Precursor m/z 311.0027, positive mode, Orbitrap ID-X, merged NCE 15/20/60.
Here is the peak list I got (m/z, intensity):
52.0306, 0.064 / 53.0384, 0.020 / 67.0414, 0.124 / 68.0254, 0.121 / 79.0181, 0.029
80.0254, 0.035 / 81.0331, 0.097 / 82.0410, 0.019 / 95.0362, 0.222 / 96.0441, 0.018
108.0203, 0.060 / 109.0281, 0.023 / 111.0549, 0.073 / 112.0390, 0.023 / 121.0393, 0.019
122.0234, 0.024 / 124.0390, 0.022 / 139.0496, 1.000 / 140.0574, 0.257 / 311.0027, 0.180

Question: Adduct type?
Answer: [M+H]+
Question: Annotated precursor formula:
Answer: C12H12BrN2O3+
Question: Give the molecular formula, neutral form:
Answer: C12H11BrN2O3
Question: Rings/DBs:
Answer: 8
Question: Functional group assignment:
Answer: amide; benzene ring; furan; aryl bromide
Question: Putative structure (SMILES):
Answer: NNC(=O)c1ccc(COc2ccccc2Br)o1
